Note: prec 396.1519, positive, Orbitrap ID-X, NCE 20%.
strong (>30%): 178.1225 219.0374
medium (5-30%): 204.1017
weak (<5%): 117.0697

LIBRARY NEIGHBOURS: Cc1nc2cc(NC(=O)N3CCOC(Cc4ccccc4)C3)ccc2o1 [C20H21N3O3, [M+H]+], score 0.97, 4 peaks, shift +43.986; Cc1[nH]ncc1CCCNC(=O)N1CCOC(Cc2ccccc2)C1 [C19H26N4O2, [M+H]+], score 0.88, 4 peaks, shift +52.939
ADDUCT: [M+H]+
CANDIDATE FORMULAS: C19H20F3N3O3 (-2.7 ppm), C13H25ClF3N3O5 (+2.9 ppm), C12H20F3N9OS (-4.4 ppm); 66 CHNOPSFCl formulas within 5 ppm
FORMULA: C19H20F3N3O3
FRAGMENTS: 219.0374 C8H6F3N2O2+; 204.1017 C12H14NO2+; 178.1225 C11H16NO+
SMILES: O=C(Nc1cccn(CC(F)(F)F)c1=O)N1CCOC(Cc2ccccc2)C1
